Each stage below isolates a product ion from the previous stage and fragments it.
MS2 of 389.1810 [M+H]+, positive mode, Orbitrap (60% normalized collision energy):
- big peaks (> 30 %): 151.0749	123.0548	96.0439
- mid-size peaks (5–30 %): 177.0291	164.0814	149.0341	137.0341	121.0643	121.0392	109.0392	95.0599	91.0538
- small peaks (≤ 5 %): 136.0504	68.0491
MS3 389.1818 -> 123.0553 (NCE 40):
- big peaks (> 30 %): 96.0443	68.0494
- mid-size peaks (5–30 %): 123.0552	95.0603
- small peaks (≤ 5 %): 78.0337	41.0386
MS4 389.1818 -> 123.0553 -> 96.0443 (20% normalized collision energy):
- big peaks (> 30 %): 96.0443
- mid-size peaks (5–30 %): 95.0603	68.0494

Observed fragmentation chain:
C19H25N4O5+ -(C13H18N2O4)-> C6H7N2O+ -(CHN)-> C5H6NO+
Formula	C19H24N4O5
Smiles	c1nc(OCC(=O)NCc2cc(OC)cc(OC)c2)ccc1NC(=O)NCC
Name	N-[(3,5-DIMETHOXYPHENYL)METHYL]-2-({5-[(ETHYLCARBAMOYL)AMINO]PYRIDIN-2-YL}OXY)ACETAMIDE
